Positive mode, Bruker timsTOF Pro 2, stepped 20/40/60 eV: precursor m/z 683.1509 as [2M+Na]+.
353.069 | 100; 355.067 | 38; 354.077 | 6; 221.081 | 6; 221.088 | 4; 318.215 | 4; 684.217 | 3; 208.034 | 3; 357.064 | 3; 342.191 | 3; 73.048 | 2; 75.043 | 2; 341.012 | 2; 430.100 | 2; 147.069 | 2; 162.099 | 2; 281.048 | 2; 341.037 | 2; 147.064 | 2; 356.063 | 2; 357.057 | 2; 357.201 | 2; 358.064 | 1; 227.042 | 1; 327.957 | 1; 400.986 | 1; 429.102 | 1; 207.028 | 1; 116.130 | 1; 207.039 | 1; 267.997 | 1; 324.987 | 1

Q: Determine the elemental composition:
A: C14H19ClN2O3S
Q: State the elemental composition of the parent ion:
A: C28H38Cl2N4NaO6S2+
Q: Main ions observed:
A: 353.069 C14H19ClN2NaO3S+, 221.081 C10H15ClN2Na+
Q: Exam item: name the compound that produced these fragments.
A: N-[(4-chlorophenyl)methyl]-2-(1,1-dioxo-1lambda6,4-thiazepan-4-yl)acetamide
Q: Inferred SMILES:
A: O=C(CN1CCCS(=O)(=O)CC1)NCc1ccc(Cl)cc1
